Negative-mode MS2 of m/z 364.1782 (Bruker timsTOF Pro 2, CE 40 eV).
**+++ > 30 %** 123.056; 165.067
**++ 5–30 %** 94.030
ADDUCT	[M-H]-
NEUTRAL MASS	365.1852
FORMULA	C20H23N5O2
FRAGMENTS	165.067 C8H9N2O2-; 123.056 C6H7N2O-; 94.030 C5H4NO-
SMILES	C(c1cccc2cn[nH]c12)N1CCC(Oc2ccnc(CNC(C)=O)c2)C1
